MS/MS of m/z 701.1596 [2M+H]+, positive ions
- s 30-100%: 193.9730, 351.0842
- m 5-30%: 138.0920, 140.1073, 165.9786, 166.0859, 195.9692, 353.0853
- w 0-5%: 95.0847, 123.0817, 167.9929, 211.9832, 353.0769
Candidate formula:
C16H18N2O3S2
Fragment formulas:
193.9730 C8H4NOS2+; 166.0859 C9H12NO2+; 165.9786 C7H4NS2+; 140.1073 C8H14NO+; 138.0920 C8H12NO+
Please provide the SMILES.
O=C(O)CCC1CCCCN1C(=O)c1cnc(-c2cccs2)s1
MS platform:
Bruker timsTOF Pro 2
Which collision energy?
60 eV
Collision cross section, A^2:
248.5
